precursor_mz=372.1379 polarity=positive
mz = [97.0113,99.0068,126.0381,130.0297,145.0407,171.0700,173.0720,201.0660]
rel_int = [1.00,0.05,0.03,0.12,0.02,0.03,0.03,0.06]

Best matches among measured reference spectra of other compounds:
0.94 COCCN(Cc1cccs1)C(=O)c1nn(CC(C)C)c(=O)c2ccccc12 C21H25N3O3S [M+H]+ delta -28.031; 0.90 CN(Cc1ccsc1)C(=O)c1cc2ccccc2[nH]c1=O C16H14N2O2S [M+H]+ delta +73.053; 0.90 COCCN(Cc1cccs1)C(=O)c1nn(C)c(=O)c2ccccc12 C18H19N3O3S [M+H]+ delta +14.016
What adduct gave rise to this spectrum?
[M+H]+
Composition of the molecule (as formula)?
C19H21N3O3S
Composition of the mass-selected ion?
C19H22N3O3S+
Which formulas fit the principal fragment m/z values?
201.0660 C11H9N2O2+, 173.0720 C10H9N2O+, 130.0297 C8H4NO+, 97.0113 C5H5S+
SMILES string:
CCn1nc(C(=O)N(CCOC)Cc2cccs2)c2ccccc2c1=O
Which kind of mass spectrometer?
Bruker timsTOF Pro 2
Energy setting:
40 eV
Collision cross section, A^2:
182.1
